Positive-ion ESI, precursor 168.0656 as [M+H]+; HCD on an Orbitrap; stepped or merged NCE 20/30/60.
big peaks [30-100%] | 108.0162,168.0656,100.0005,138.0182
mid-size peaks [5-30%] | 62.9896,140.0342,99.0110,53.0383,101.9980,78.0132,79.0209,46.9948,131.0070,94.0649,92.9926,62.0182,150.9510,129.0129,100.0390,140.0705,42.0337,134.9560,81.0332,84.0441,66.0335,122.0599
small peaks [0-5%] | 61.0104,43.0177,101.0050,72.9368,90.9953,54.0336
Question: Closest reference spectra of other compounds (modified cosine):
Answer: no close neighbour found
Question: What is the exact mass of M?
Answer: 167.0582
Question: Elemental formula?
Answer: C8H9NO3
Question: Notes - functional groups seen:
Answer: carboxylic acid
Question: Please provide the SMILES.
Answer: Cc1cc(C2(C(=O)O)CC2)on1
